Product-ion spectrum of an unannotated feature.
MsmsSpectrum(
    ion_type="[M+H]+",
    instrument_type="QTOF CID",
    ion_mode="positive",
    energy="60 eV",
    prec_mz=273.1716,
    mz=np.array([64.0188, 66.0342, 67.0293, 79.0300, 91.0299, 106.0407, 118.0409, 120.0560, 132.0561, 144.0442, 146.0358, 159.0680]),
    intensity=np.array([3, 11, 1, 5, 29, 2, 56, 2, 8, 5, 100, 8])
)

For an [M+H]+ ion, the uncharged species has mass 273.1716 - 1.0073 = 272.1643 Da.
10 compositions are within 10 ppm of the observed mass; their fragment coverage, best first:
C15H20N4O +2.2 ppm, 100%
C12H21FN4O2 -1.9 ppm, 94%
C13H25N2O2P -3.8 ppm, 85%
Going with C15H20N4O here - most fragments fit it, +2.2 ppm off, RDBE 8.
Which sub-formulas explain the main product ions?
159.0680 C8H7N4+, loss of C7H14O
146.0358 C7H4N3O+, loss of C8H17N
118.0409 C6H4N3+, loss of C9H17NO
66.0342 C4H4N+, loss of C11H17N3O
64.0188 C4H2N+, loss of C11H19N3O
Portions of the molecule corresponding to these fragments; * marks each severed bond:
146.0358 *C(=O)c1cn2cccnc2n1
118.0409 *c1cn2cccnc2n1
Identified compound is N-methyl-N-(2-methylcyclohexyl)imidazo[1,2-a]pyrimidine-2-carboxamide; C15H20N4O; CC1CCCCC1N(C)C(=O)c1cn2cccnc2n1
